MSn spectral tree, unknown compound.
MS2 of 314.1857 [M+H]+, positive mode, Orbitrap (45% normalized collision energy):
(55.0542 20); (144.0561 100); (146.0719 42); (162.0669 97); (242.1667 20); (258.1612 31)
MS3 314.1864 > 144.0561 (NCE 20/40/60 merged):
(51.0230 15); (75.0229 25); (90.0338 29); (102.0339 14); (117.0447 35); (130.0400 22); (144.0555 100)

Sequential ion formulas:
C18H24N3O2+ -(C10H18O2)-> C8H6N3+
- Best-fit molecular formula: C18H23N3O2
- Structure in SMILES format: CCOC(=O)c1nc(NC2CCCCCC2)c2ccccc2n1
